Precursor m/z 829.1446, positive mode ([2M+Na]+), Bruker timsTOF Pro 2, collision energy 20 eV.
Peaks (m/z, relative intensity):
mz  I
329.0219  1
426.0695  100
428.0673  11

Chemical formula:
C17H17N5O3S2
